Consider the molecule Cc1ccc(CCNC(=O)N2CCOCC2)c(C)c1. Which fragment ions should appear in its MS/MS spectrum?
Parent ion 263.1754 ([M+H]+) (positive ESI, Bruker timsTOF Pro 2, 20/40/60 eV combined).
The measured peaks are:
m/z 133.1016 intensiteit 100 "C10H13+", m/z 88.0760 intensiteit 92 "C4H10NO+", m/z 114.0553 intensiteit 66 "C5H8NO2+", m/z 263.1759 intensiteit 34 "C15H23N2O2+", m/z 105.0703 intensiteit 27 "C8H9+", m/z 70.0292 intensiteit 22 "C3H4NO+", m/z 91.0546 intensiteit 21 "C7H7+", m/z 131.0861 intensiteit 15 "C10H11+", m/z 117.0703 intensiteit 14 "C9H9+", m/z 70.0659 intensiteit 10 "C4H8N+", m/z 118.0776 intensiteit 9 "C9H10+", m/z 77.0390 intensiteit 6 "C6H5+", m/z 79.0545 intensiteit 5, m/z 176.1070 intensiteit 4 "C11H14NO+", m/z 103.0547 intensiteit 4 "C8H7+", m/z 107.0859 intensiteit 2 "C8H11+"
Ion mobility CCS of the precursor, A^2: 159.9
